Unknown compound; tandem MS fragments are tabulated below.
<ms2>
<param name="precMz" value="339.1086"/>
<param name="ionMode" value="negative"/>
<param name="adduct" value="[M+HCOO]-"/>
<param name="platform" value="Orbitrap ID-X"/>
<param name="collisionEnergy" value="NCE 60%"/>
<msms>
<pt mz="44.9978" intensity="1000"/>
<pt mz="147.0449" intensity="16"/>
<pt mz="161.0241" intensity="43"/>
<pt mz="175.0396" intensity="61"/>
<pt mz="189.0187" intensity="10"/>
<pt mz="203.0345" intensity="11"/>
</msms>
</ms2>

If [M+HCOO]- is correct, the neutral compound is 339.1086 - 44.9982 = 294.1104 Da.
Candidate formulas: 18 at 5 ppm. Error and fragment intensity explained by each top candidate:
C15H18O6 +0.2 ppm, 100%
C9H11FN10O +0.9 ppm, 100%
C11H15ClN8 -1.4 ppm, 100%
C16H14N4O2 -4.3 ppm, 100%
C16H19FO2S +4.8 ppm, 100%
Tie-break: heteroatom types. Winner C15H18O6 (+0.2 ppm, RDBE 7); runner-up C11H15ClN8 needs more element kinds.
Diagnostic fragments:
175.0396 C10H7O3-, loss of C6H12O5
161.0241 C9H5O3-, loss of C7H14O5
So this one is Angelitriol, C15H18O6, with SMILES COc1cc2oc(=O)ccc2cc1C(O)C(O)C(C)(C)O.
From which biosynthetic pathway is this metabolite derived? Shikimates and Phenylpropanoids; Coumarins; Simple coumarins
